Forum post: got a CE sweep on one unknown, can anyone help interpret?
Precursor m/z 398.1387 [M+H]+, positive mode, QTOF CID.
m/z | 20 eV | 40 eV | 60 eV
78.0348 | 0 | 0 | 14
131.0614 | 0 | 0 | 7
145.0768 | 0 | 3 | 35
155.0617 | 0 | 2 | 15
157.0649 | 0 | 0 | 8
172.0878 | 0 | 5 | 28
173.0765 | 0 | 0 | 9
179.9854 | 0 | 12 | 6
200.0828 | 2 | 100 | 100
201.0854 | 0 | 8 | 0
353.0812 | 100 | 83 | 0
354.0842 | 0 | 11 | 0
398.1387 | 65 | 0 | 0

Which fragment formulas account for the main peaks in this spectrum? 353.0812 C18H14ClN4O2+; 179.9854 C8H3ClNO2+; 172.0878 C10H10N3+; 145.0768 C9H9N2+; 78.0348 C5H4N+. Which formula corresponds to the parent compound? C20H20ClN5O2. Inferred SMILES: CCc1c(C(=O)Nc2ccc(Cl)c(C(=O)N(C)C)c2)cnn1-c1ccccn1. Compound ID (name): N-[4-chloro-3-(dimethylcarbamoyl)phenyl]-5-ethyl-1-(pyridin-2-yl)-1H-pyrazole-4-carboxamide.
